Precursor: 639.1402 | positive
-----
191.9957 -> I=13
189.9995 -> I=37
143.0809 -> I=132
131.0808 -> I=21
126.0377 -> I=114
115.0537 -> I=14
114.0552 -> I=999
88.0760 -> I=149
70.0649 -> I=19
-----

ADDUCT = [2M+H]+
FORMULA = C11H17N3O4S2
FRAGMENTS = 189.9995 C6H8NO2S2+, 143.0809 C6H11N2O2+, 114.0552 C5H8NO2+, 88.0760 C4H10NO+
SMILES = CNS(=O)(=O)c1ccc(CNC(=O)N2CCOCC2)s1
INSTRUMENT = Bruker timsTOF Pro 2
COLLISION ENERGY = 60 eV
CCS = 222.5
